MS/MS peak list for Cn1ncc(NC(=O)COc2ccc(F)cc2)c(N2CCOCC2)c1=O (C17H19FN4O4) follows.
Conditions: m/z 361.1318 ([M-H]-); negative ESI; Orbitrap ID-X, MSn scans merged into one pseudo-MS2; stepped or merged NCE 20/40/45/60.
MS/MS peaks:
M/Z = 41.0031; 49.0082; 63.0239; 91.0189; 111.0250; 163.0385; 163.0623; 209.1040; 210.0882; 303.1261; 361.1317
Rel. Int. = 18; 4; 5; 20; 100; 7; 4; 7; 12; 6; 25
label = C2HO-; -; C5H3-; C6H3O-; C6H4FO-; C7H5N3O2-; C7H7N4O-; C9H13N4O2-; -; C15H16FN4O2-; C17H18FN4O4-
